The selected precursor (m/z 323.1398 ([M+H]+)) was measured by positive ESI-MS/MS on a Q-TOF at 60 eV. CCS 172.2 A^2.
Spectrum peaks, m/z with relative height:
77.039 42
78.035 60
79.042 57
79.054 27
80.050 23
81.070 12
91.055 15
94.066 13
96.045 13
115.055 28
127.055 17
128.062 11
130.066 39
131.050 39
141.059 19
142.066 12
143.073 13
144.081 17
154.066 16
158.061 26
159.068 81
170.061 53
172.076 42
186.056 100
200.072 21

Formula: C19H18N2O3
Smiles: c1(OCc2noc3c2CCCC3)ccc(Oc2ccccn2)cc1
